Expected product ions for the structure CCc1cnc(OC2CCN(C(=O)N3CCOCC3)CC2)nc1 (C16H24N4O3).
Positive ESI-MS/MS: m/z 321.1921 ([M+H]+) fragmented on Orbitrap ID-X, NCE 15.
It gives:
197.128 <1.00>
110.060 <0.10>
125.071 <0.06>
114.055 <0.03>
321.193 <0.02>
195.113 <0.02>
